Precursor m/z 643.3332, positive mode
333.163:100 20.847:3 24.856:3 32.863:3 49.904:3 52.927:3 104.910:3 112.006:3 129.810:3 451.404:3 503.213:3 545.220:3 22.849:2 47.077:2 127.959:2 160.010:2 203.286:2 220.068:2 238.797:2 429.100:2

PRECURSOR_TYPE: [2M+Na]+. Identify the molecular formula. C16H26N2O2S. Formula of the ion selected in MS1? C32H52N4NaO4S2+. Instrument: Bruker timsTOF Pro 2. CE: 40 eV. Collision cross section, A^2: 281.4.
